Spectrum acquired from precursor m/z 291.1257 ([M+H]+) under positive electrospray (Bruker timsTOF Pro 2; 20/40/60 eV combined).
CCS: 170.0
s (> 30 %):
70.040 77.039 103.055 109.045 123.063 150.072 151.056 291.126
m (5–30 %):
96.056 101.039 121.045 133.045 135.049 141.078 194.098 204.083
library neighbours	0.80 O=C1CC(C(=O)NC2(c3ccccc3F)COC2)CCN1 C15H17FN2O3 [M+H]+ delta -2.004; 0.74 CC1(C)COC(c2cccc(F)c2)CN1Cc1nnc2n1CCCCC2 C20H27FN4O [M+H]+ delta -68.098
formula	C14H15FN4O2
fragments	151.056 C9H8FO+; 150.072 C9H9FN+; 121.045 C8H6F+; 109.045 C7H6F+; 103.055 C8H7+; 101.039 C8H5+; 77.039 C6H5+; 70.040 C2H4N3+
smiles	c1(C2(NC(=O)C(C)n3cncn3)COC2)ccccc1F
